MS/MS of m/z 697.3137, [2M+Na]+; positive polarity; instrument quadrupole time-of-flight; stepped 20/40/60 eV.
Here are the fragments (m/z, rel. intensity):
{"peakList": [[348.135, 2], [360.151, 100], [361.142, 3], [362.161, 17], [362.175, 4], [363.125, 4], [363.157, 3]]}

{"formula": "C14H22F3N3O3"}
